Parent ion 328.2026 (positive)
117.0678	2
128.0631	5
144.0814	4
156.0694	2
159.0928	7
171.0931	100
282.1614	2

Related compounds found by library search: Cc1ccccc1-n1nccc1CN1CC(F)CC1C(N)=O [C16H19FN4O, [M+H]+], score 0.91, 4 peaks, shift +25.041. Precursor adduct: [M+H]+. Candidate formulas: C19H25N3O2 (+2.0 ppm), C9H23F2N9O2 (+3.2 ppm), C12H30FN5S2 (+8.1 ppm), C14H23F2N7 (-9.1 ppm); 27 CHNOPSFCl formulas within 10 ppm. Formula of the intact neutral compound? C19H25N3O2. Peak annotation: 171.0931 C11H11N2+; 159.0928 C10H11N2+; 144.0814 C10H10N+. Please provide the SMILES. CCOC1CC(CC(=O)NCc2ccc(-n3cccn3)cc2C)C1. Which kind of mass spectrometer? Bruker timsTOF Pro 2. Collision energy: stepped 20/40/60 eV. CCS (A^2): 170.7.
